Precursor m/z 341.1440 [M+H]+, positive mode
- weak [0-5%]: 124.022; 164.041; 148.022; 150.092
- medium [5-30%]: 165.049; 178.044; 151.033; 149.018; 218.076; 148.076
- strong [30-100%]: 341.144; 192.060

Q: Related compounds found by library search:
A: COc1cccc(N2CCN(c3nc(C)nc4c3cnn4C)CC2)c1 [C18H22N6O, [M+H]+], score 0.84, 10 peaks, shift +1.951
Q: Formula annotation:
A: C18H20N4OS
Q: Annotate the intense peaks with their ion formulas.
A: 192.060 C9H10N3S+; 178.044 C8H8N3S+; 151.033 C7H7N2S+
Q: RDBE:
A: 11
Q: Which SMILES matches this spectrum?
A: COc1cccc(N2CCN(c3ncnc4c(C)csc34)CC2)c1
Q: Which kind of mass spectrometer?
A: Bruker timsTOF Pro 2
Q: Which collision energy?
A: 20/40/60 eV combined
Q: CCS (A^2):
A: 184.2
